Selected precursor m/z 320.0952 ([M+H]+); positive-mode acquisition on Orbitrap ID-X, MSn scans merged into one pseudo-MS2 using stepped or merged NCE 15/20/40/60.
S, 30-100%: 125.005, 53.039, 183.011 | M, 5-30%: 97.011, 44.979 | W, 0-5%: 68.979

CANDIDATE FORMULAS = C16H17NO4S (+0.3 ppm), C14H19F2NOS2 (+1.0 ppm), C17H13N5S (-3.9 ppm), C10H20Cl2FN3O3 (+4.2 ppm); 31 CHNOPSFCl formulas within 5 ppm
FORMULA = C16H17NO4S
FRAGMENTS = 183.011 C8H7O3S+, 125.005 C6H5OS+, 97.011 C5H5S+
SMILES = COc1ccc(C)cc1NC(=O)COC(=O)c1sccc1C
